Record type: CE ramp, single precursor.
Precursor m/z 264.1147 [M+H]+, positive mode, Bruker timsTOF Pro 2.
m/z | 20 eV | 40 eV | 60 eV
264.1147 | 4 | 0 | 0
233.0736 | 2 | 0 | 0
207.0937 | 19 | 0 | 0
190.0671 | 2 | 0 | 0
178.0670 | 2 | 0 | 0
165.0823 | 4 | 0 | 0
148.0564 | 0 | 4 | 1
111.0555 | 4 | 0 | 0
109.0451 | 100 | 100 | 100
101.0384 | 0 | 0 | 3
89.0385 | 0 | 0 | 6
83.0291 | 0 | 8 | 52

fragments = 109.0451 C7H6F+
formula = C13H14FN3O2
smiles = Cc1cc(NC(=O)N(C)Cc2ccc(F)cc2)no1
